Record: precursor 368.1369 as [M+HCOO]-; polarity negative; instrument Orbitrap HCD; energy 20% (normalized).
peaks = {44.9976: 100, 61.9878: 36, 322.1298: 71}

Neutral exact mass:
323.1382
Which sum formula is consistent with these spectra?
C17H17N5O2
Identify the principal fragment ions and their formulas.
322.1298 C17H16N5O2-
What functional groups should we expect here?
amide; benzene ring; imidazole; pyrimidine
Identify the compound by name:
N-benzyl-2-(4-oxo-4,6,7,8-tetrahydro-3H-pyrrolo[2,1-f]purin-3-yl)acetamide
SMILES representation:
O=C(Cn1cnc2nc3n(c2c1=O)CCC3)NCc1ccccc1
